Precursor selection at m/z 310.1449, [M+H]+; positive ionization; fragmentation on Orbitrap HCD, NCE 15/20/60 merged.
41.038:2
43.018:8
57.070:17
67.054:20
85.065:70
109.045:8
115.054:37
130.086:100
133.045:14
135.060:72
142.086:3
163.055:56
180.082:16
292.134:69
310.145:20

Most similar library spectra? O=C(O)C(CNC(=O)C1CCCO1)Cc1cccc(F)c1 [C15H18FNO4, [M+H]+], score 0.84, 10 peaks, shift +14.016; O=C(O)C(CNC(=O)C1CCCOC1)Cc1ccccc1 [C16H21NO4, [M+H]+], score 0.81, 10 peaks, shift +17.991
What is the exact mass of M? 309.1376
Which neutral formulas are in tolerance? C16H20FNO4 (0.0 ppm), C13H25Cl2N3O (+0.5 ppm), C12H19N7OS (+1.4 ppm), C9H20FN7O2S (-2.3 ppm); 17 CHNOPSFCl formulas within 5 ppm
Give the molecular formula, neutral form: C16H20FNO4
Neutral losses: H2O (water) to 292.134
Telltale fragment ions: 109.045 = fluorobenzyl; 57.070 = butyl cation
SMILES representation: C1CCCOC1C(=O)NCC(Cc1cccc(F)c1)C(=O)O
